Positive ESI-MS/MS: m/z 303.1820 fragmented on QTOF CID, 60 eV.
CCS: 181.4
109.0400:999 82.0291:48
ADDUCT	[M+H]+
NEUTRAL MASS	302.1743
CANDIDATE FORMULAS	C9H22N10S (-0.8 ppm), C16H22N4O2 (+1.5 ppm), C14H27N2O3P (-4.0 ppm), C11H23ClN8 (+4.3 ppm), C9H19FN10O (+6.6 ppm); 16 CHNOPSFCl formulas within 10 ppm
FORMULA	C16H22N4O2
FRAGMENTS	109.0400 C5H5N2O+
RDBE	8
SMILES	Cc1nn(C(C)(C)C)cc1C(=O)NCc1cccc(CO)n1
